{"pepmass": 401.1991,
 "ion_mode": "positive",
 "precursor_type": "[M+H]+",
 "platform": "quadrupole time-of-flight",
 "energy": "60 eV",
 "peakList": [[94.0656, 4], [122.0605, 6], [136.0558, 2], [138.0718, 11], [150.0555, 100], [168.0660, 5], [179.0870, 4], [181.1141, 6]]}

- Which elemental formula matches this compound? C21H25FN4O3
- Identify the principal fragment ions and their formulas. 181.1141 C10H14FN2+; 150.0555 C8H8NO2+; 138.0718 C8H9FN+
- Detected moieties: amide, aniline nitrogen, benzene ring, piperazine, aryl fluoride
- Give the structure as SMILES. O=C(NCCC(=O)N1CCN(c2ccc(F)cc2)CC1)c1coc(CC2CC2)n1
